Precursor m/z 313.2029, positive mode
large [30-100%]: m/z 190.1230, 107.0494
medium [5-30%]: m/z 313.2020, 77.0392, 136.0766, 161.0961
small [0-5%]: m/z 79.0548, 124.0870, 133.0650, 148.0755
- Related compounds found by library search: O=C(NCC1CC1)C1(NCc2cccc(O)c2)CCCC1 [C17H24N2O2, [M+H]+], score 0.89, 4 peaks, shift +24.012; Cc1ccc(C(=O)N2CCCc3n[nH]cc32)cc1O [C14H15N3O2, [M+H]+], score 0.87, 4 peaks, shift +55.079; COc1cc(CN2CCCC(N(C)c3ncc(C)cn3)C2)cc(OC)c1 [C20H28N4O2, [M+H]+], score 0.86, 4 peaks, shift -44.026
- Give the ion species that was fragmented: [M+H]+
- Computed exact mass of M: 312.1950
- What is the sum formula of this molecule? C18H24N4O
- Precursor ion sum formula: C18H25N4O+
- Annotated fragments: 190.1230 C12H16NO+; 161.0961 C11H13O+; 136.0766 C8H10NO+; 107.0494 C7H7O+; 79.0548 C6H7+; 77.0392 C6H5+
- Functional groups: phenol, tertiary amine, benzene ring
- Predicted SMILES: Cn1c(CN(Cc2cccc(O)c2)CC2CC2)nnc1C1CC1
- MS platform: Bruker timsTOF Pro 2
- Energy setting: 20/40/60 eV combined
- CCS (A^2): 173.3
